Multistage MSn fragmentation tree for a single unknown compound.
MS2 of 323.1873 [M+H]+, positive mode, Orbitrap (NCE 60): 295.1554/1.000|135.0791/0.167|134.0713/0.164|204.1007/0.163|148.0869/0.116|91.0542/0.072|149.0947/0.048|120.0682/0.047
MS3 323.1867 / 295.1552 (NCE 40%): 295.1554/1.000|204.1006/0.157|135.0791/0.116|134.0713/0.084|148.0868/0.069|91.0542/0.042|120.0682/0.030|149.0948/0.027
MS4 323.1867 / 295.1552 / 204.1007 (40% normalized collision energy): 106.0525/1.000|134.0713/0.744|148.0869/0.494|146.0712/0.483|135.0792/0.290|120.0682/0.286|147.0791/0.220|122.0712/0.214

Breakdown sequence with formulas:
C19H23N4O+, minus C2H4 gives C17H19N4O+, minus C7H7 gives C10H12N4O+
Q: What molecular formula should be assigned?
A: C19H22N4O
Q: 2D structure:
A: O=C1CN(c2cc(C3CCC3)ncn2)CCN1Cc1ccccc1
